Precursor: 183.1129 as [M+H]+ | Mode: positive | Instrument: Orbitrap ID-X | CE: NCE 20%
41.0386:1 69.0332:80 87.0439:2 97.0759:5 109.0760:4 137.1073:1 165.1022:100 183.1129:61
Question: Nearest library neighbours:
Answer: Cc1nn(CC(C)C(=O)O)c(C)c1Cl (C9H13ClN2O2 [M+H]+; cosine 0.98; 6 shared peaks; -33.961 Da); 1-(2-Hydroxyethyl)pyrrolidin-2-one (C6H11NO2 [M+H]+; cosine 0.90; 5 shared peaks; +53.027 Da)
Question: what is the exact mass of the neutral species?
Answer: 182.1055
Question: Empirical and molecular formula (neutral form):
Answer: C9H14N2O2
Question: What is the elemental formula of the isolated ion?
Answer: C9H15N2O2+
Question: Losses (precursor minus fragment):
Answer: H2O (water) to 165.1022
Question: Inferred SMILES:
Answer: Cc1cc(C)n(CC(C)C(=O)O)n1
